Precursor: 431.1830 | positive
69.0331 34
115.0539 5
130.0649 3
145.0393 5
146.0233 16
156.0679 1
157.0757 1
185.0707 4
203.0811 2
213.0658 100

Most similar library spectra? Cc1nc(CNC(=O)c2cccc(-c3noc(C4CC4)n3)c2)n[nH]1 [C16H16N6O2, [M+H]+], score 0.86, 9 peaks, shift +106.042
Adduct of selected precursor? [M+H]+
Determine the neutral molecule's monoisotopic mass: 430.1753
What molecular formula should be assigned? C23H22N6O3
Loss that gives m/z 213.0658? C11H14N4O
Assigned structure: C1CCN(C(=O)c2ccc(-c3noc(C4CC4)n3)cc2)CCN1c1nc2ncccc2o1
Identity: 1-[4-(5-CYCLOPROPYL-1,2,4-OXADIAZOL-3-YL)BENZOYL]-4-{[1,3]OXAZOLO[4,5-B]PYRIDIN-2-YL}-1,4-DIAZEPANE
Instrument: Orbitrap ID-X
Energy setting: NCE 60%
